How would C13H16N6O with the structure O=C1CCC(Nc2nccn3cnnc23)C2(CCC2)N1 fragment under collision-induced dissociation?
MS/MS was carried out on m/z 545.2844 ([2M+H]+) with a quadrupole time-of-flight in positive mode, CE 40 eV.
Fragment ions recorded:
**S, over 30%** 273.1464 [C13H17N6O+]	138.0918 [C8H12NO+]	136.0623 [C5H6N5+]
**M, 5 to 30%** 256.1202 [C13H14N5O+]
**W, up to 5%** 214.1094 [C11H12N5+]
